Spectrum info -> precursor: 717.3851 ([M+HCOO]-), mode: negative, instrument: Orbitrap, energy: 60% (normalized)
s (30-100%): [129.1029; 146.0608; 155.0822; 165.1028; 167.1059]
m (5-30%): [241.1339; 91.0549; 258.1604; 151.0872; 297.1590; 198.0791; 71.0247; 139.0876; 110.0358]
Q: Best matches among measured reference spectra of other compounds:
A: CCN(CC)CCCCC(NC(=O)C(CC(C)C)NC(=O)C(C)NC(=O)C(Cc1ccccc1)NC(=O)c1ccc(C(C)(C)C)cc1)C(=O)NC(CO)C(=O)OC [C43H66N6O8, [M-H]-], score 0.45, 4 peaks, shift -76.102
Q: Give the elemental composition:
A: C39H52N4O6
Q: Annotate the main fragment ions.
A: 258.1604 C15H20N3O-; 241.1339 C15H17N2O-; 167.1059 C8H13N3O-; 165.1028 C9H13N2O-; 155.0822 C7H11N2O2-; 146.0608 C9H8NO-; 129.1029 C6H13N2O-; 91.0549 C7H7-
Q: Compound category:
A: Organic acids and derivatives > Peptidomimetics > Hybrid peptides
Q: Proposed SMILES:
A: CC(C)CC(NC(=O)C(Cc1ccccc1)CC(O)C(Cc1ccccc1)NC(=O)OC(C)(C)C)C(=O)NC(Cc1ccccc1)C(N)=O
